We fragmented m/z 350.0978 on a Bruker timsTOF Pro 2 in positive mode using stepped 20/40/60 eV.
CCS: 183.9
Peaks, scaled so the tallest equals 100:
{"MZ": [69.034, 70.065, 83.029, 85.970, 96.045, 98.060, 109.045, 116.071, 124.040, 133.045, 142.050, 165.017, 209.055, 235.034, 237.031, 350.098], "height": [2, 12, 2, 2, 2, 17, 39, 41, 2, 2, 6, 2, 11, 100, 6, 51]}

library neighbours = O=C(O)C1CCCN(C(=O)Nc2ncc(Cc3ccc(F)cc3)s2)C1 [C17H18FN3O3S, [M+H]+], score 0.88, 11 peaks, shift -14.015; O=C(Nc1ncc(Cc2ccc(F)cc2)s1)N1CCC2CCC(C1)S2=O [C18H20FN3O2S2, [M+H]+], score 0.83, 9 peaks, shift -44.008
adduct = [M+H]+
candidate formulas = C16H16FN3O3S (+2.5 ppm), C17H9F2N7 (+5.1 ppm), C21H16FNOS (-9.0 ppm); 99 CHNOPSFCl formulas within 10 ppm
formula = C16H16FN3O3S
diagnostic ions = 109.045 = fluorobenzyl, 70.065 = pyrrolinium (proline/pyrrolidine immonium)
smiles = O=C(O)C1CCN(C(=O)Nc2ncc(Cc3ccccc3F)s2)C1
name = 1-({5-[(2-fluorophenyl)methyl]-1,3-thiazol-2-yl}carbamoyl)pyrrolidine-3-carboxylic acid
